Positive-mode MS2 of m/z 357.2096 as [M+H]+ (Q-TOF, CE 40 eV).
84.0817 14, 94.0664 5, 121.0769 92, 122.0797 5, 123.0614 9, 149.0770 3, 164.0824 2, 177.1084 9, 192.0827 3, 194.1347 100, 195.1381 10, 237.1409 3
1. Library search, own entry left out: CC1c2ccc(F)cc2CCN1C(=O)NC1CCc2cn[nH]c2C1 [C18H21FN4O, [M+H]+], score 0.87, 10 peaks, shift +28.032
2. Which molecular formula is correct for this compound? C20H25FN4O
3. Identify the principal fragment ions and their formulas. 237.1409 C13H18FN2O+; 194.1347 C12H17FN+; 192.0827 C11H11FNO+; 177.1084 C12H14F+; 149.0770 C10H10F+; 123.0614 C8H8F+; 84.0817 C5H10N+
4. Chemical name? 4-(4-fluoro-2-methylphenyl)-N-(4,5,6,7-tetrahydro-1H-indazol-6-yl)piperidine-1-carboxamide
5. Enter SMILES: Cc1cc(F)ccc1C1CCN(C(=O)NC2CCc3cn[nH]c3C2)CC1
